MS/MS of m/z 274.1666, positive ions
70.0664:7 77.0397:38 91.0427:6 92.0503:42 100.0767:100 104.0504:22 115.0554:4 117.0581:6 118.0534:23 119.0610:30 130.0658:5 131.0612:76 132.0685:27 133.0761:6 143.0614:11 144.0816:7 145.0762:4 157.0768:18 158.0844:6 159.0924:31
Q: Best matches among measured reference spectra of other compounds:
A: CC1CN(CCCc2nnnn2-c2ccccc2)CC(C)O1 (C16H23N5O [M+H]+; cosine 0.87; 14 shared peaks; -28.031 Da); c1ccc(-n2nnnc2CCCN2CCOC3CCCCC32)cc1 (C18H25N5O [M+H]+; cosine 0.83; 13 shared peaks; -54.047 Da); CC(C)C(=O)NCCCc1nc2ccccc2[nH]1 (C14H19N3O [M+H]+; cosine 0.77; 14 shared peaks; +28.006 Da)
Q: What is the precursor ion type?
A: [M+H]+
Q: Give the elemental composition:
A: C14H19N5O
Q: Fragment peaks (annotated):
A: 100.0767 C5H10NO+; 77.0397 C6H5+; 70.0664 C4H8N+
Q: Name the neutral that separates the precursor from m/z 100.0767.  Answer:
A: C9H10N4
Q: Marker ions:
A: 100.0767 = methylene-morpholinium; 77.0397 = phenyl
Q: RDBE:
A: 8
Q: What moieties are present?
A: tertiary amine, benzene ring, morpholine
Q: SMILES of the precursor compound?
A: N1(CCCc2nnnn2-c2ccccc2)CCOCC1
Q: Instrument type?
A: Bruker timsTOF Pro 2
Q: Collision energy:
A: 60 eV
Q: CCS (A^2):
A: 164.0
